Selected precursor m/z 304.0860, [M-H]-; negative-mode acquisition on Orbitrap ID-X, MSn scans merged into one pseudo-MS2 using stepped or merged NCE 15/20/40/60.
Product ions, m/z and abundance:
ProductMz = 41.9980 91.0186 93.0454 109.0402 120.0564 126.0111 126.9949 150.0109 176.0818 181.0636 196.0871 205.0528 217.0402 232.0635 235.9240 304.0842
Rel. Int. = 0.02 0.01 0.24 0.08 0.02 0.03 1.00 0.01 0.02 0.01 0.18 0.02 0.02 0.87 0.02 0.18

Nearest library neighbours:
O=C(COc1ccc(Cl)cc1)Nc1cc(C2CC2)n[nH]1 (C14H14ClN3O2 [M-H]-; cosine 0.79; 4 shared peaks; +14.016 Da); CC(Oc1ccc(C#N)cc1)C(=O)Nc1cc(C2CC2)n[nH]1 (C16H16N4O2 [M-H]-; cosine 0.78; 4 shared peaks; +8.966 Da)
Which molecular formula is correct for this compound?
C15H16ClN3O2
Determine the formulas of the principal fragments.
126.9949 C6H4ClO-, 93.0454 C5H5N2-
The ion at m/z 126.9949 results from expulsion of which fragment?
C9H11N3O
What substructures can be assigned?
amide; benzene ring; pyrimidine; aryl chloride
Any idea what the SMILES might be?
Cc1cc(CNC(=O)C(C)Oc2cccc(Cl)c2)ncn1
